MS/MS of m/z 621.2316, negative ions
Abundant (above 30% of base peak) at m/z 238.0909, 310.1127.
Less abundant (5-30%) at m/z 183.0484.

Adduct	[2M-H]-
Neutral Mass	311.1191
Formula	C15H21NO4S
Fragments	310.1127 C15H20NO4S-, 238.0909 C12H16NO2S-, 183.0484 C9H11O2S-
Rdbe	6
Groups	carboxylic acid; sulfonamide; benzene ring
Smiles	O=C(O)CCN(C1CC1)S(=O)(=O)c1c(C)cc(C)cc1C
Instrument	Bruker timsTOF Pro 2
Collision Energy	20/40/60 eV combined
Ccs	234.2
